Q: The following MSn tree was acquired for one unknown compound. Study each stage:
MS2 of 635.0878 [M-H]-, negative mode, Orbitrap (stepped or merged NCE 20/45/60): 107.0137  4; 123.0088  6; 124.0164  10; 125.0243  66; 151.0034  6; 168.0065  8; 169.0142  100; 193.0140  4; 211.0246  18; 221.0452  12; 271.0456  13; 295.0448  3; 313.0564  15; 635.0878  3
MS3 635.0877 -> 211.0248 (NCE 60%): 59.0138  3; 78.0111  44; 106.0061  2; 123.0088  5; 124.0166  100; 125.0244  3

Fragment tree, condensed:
C27H23O18- -(C18H16O12)-> C9H7O6-
1. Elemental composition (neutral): C27H24O18
2. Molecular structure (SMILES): O=C(OCC1OC(OC(=O)c2cc(O)c(O)c(O)c2)C(O)C(OC(=O)c2cc(O)c(O)c(O)c2)C1O)c1cc(O)c(O)c(O)c1
3. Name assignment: 1,3,6-Tris-o-(3,4,5-trihydroxybenzoyl)hexopyranose
